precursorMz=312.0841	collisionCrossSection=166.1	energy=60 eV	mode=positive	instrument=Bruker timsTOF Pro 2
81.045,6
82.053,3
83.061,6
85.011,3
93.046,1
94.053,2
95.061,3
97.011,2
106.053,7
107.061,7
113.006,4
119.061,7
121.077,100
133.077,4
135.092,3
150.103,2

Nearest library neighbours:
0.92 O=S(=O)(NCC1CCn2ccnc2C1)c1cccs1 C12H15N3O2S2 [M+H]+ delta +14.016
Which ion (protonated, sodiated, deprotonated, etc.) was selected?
[M+H]+
What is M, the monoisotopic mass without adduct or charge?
311.0762
Formulas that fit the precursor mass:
C13H17N3O2S2 (+1.9 ppm), C8H12F3N7OS (-2.5 ppm), C10H16ClF2N5S (-4.7 ppm); 59 CHNOPSFCl formulas within 10 ppm
Empirical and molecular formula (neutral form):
C13H17N3O2S2
Please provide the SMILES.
Cc1ccc(S(=O)(=O)NCC2CCn3ccnc3C2)s1
Title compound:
N-({5H,6H,7H,8H-imidazo[1,2-a]pyridin-7-yl}methyl)-5-methylthiophene-2-sulfonamide
